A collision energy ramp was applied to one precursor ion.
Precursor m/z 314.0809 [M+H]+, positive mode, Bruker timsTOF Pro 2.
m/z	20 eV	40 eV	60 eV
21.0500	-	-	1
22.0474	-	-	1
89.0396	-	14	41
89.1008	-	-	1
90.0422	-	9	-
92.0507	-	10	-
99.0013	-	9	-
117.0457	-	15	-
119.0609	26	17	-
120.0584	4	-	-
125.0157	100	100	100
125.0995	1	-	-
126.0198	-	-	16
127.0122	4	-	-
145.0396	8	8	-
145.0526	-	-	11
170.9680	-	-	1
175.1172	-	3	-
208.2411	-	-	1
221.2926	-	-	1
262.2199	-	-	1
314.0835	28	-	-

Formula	C15H12ClN5O
Smiles	c1(-n2cnnn2)cccc(C(=O)NCc2ccc(Cl)cc2)c1
Name	N-[(4-chlorophenyl)methyl]-3-(1H-1,2,3,4-tetrazol-1-yl)benzamide
